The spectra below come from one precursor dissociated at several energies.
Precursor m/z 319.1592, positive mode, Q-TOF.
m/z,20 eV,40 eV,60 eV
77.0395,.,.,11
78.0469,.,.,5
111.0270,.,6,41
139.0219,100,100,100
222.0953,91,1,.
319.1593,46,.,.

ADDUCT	[M+H]+
FRAGMENTS	222.0953 C12H16NOS+; 139.0219 C7H7OS+; 111.0270 C6H7S+
FORMULA	C16H22N4OS
SMILES	Cc1nc(C)n(C2CCCN(C(=O)c3cc(C)sc3C)C2)n1
NAME	3-(3,5-dimethyl-1H-1,2,4-triazol-1-yl)-1-(2,5-dimethylthiophene-3-carbonyl)piperidine
